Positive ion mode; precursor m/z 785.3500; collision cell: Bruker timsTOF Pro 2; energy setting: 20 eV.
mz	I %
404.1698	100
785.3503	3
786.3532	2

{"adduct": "[2M+Na]+", "neutral_mass": "381.1801", "formula": "C20H23N5O3", "fragments": "404.1698 C20H23N5NaO3+"}
